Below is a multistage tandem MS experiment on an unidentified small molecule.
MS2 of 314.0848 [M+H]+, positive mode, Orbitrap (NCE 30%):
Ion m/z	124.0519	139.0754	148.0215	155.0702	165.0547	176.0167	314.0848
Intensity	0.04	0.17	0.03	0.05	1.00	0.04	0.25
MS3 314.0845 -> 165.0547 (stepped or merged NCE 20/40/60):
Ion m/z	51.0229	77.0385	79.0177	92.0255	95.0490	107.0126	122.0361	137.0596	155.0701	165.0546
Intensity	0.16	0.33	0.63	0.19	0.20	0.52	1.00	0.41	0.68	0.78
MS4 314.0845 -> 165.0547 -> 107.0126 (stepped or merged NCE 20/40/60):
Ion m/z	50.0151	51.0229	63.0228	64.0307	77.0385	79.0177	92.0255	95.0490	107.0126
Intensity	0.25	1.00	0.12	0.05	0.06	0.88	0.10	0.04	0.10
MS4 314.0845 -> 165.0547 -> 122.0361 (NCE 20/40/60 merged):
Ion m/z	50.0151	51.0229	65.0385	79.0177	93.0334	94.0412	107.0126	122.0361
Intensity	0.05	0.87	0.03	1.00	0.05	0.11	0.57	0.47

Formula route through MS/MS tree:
C17H16NO3S+ -(C8H7NS)-> C9H9O3+ -(C3H6O)-> C6H3O2+
C17H16NO3S+ -(C8H7NS)-> C9H9O3+ -(C2H3O)-> C7H6O2+
formula: C17H15NO3S
smiles: COc1cc(OC)cc(C(=O)Nc2ccc3sccc3c2)c1
